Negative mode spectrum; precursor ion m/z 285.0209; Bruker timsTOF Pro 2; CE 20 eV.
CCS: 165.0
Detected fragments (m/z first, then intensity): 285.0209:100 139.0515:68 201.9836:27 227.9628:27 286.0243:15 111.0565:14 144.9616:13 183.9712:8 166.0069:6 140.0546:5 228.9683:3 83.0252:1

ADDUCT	[M-H]-
FORMULA	C12H12Cl2N2O2
GROUPS	amide, benzene ring, aryl chloride
SMILES	O=C(CNC(=O)c1ccc(Cl)c(Cl)c1)NC1CC1
